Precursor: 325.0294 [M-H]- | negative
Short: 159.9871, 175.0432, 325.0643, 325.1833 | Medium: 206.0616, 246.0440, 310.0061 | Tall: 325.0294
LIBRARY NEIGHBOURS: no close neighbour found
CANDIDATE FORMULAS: C13H11FN2O5S (-1.8 ppm), C18H12Cl2N2 (-3.3 ppm), C12H14F3O3PS (+4.1 ppm); 55 CHNOPSFCl formulas within 5 ppm
FORMULA: C13H11FN2O5S
NEUTRAL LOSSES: CH3 (a methyl radical) to 310.0061
SMILES: COc1ccc(C(=O)O)cc1NS(=O)(=O)c1cncc(F)c1
INSTRUMENT: Orbitrap ID-X
COLLISION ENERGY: NCE 20%
